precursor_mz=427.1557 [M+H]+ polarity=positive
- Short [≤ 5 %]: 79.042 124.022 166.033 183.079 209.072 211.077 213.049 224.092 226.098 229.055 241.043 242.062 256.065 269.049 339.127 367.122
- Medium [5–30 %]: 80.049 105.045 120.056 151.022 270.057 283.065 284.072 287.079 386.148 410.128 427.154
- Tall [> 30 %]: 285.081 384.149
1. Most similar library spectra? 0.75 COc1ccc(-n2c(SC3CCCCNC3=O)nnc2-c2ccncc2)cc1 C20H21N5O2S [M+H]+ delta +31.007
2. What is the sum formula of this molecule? C20H22N6O3S
3. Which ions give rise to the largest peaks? 410.128 C20H20N5O3S+, 384.149 C19H22N5O2S+, 339.127 C18H19N4OS+, 285.081 C14H13N4OS+, 283.065 C14H11N4OS+, 80.049 C5H6N+, 79.042 C5H5N+
4. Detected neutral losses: H3N (ammonia) to 410.128, CHNO (isocyanic acid) to 384.149
5. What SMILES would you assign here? COc1ccc(-n2c(SC(C(=O)NC(N)=O)C(C)C)nnc2-c2ccncc2)cc1
6. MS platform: Bruker timsTOF Pro 2
7. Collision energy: stepped 20/40/60 eV
8. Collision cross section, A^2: 207.1
